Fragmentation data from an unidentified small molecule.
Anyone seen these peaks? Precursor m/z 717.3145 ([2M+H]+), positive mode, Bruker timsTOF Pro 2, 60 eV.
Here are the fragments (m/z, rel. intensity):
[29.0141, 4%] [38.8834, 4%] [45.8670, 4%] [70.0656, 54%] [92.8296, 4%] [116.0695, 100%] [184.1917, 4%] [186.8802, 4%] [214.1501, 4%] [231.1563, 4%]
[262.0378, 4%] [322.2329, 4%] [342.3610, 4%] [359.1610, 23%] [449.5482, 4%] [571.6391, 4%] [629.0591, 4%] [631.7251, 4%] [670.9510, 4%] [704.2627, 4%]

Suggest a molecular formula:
C19H22N2O5
Connectivity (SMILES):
Cc1noc(C)c1COc1ccc(CC(=O)N2CCCC2C(=O)O)cc1
